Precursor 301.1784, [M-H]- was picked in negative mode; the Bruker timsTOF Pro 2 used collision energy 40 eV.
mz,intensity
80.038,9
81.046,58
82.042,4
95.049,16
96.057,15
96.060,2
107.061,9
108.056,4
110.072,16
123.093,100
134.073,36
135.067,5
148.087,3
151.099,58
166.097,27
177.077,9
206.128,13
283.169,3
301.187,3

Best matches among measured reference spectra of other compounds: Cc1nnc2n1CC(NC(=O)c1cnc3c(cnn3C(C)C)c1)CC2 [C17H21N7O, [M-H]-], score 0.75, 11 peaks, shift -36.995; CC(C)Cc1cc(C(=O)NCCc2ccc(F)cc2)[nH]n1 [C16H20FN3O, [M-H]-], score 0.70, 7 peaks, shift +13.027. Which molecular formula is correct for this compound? C15H22N6O. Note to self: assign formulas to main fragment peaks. 151.099 C7H11N4-, 123.093 C7H11N2-, 81.046 C4H5N2-. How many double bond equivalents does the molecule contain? 8. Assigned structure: Cc1nnc2n1CC(NC(=O)c1cc(CC(C)C)n[nH]1)CC2.
